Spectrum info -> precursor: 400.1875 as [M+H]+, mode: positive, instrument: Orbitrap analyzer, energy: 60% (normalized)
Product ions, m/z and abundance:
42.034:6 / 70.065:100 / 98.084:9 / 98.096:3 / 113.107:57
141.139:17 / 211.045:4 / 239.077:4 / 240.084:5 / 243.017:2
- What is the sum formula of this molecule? C22H29N3S2
- Annotated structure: CCSc1ccc2c(c1)N(CCCN1CCN(C)CC1)c1ccccc1S2
- Molecule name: thiethylperazine
